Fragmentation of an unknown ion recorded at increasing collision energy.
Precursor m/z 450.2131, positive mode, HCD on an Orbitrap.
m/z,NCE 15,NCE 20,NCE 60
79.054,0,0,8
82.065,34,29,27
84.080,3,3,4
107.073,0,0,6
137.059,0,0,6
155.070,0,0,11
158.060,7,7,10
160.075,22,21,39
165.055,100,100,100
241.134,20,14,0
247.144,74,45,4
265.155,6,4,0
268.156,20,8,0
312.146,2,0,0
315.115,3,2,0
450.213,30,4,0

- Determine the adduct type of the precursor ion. [M+H]+
- What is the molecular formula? C24H27N5O4
- Structure, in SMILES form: COc1ccc(C(=O)NC2CCN(C(=O)c3cn(-c4ccccc4C)nn3)CC2)cc1OC
